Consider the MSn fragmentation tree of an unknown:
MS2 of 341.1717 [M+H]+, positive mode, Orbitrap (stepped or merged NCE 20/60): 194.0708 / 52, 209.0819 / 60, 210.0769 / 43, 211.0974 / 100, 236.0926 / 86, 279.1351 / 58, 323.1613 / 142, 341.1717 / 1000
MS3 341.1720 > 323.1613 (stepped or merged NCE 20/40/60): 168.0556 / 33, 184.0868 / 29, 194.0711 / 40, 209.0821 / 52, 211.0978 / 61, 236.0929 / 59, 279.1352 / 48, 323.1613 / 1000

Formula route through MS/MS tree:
C17H21N6O2+ -(H2O)-> C17H19N6O+
formula	C17H20N6O2
smiles	OCCNc1nc(N2CCOCC2)c2cnn(-c3ccccc3)c2n1
